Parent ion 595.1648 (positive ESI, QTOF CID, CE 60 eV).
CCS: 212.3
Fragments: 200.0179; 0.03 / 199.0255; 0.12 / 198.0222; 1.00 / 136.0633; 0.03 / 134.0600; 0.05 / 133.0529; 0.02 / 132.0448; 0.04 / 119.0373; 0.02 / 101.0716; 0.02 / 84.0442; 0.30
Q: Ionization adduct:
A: [2M+H]+
Q: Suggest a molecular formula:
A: C12H15N3O4S
Q: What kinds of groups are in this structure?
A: amide, lactam, aniline nitrogen, sulfonamide, benzene ring
Q: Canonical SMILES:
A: CS(=O)(=O)Nc1ccccc1C(=O)NC1CNC(=O)C1
